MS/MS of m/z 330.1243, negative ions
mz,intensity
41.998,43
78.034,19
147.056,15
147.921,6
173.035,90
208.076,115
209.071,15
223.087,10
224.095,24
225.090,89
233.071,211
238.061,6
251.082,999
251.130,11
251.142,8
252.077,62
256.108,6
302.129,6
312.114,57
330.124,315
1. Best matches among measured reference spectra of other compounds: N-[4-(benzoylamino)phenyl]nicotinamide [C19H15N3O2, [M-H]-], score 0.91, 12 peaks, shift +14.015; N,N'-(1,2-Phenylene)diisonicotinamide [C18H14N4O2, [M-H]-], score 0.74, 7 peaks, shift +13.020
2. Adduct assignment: [M-H]-
3. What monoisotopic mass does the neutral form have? 331.1321
4. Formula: C20H17N3O2
5. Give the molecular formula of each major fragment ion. 312.114 C20H14N3O-, 252.077 C14H10N3O2-, 251.082 C15H11N2O2-, 233.071 C15H9N2O-, 208.076 C14H10NO-, 173.035 C9H5N2O2-, 41.998 CNO-
6. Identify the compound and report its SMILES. Cc1cc(NC(=O)c2ccncc2)ccc1NC(=O)c1ccccc1
7. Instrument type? Orbitrap ID-X
8. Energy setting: NCE 45%
